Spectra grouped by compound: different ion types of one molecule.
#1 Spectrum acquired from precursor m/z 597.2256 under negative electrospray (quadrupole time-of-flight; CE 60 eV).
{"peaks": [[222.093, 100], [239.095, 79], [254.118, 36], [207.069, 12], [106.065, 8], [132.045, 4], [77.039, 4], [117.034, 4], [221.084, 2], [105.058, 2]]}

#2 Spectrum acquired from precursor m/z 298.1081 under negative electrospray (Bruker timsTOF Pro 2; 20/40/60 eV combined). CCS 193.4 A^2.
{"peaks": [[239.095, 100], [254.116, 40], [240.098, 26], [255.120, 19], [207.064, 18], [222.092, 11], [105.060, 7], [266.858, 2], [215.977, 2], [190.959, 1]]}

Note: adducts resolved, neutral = 299.1164 from 597.2256 as [2M-H]-; 299.1154 from 298.1081 as [M-H]-.
{"formula": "C17H17NO4", "fragments": "from the [2M-H]- precursor, 254.118 C16H16NO2-, 222.093 C15H12NO-, 132.045 C8H6NO-, 106.065 C7H8N-, 77.039 C6H5-", "smiles": "COC(C(=O)Nc1cccc(CC(=O)O)c1)c1ccccc1", "name": "2-{3-[(2R)-2-methoxy-2-phenylacetamido]phenyl}acetic acid"}
